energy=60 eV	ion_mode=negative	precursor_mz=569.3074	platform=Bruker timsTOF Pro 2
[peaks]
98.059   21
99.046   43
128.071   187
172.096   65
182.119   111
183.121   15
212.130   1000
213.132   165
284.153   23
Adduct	[2M-H]-
Formula	C14H23NO5
Smiles	C1OCCCC1C(=O)N(CCC(=O)O)CC1CCCO1
